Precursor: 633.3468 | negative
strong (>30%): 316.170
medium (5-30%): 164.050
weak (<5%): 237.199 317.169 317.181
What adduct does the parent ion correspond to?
[2M-H]-
What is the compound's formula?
C14H27N3O3S
Canonical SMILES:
NS(=O)(=O)N1CCN(C(=O)CCCC2CCCCC2)CC1
Q: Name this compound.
4-(4-cyclohexylbutanoyl)piperazine-1-sulfonamide
Instrument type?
Bruker timsTOF Pro 2
Energy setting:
stepped 20/40/60 eV
CCS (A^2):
254.3
